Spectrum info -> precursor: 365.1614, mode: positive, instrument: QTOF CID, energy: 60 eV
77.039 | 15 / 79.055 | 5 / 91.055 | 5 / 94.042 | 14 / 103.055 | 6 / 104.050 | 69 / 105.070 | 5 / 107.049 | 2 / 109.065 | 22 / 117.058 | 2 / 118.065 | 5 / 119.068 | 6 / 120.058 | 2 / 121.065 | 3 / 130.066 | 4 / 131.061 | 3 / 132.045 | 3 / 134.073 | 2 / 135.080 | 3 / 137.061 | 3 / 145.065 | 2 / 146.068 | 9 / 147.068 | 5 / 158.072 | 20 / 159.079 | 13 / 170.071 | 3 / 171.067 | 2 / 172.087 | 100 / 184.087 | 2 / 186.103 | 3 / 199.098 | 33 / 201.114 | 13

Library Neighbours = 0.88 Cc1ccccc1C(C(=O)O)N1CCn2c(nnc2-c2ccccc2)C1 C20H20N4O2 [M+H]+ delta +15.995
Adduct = [M+H]+
Neutral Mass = 364.1535
Formula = C20H20N4O3
Fragments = 201.114 C11H13N4+; 199.098 C11H11N4+; 172.087 C10H10N3+; 158.072 C9H8N3+; 109.065 C7H9O+; 104.050 C7H6N+; 94.042 C4H4N3+; 77.039 C6H5+
Groups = carboxylic acid, methoxy, tertiary amine, benzene ring
Smiles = O(C)c1cccc(C(C(=O)O)N2CCn3c(nnc3-c3ccccc3)C2)c1
